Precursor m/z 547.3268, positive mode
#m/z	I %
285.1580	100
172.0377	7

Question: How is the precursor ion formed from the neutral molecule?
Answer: [2M+Na]+
Question: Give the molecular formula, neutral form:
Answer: C15H22N2O2
Question: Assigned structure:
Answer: Cc1cccn(CC(=O)N2C(C)CCCC2C)c1=O
Question: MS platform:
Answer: Bruker timsTOF Pro 2
Question: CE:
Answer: 60 eV
Question: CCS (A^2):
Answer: 231.2
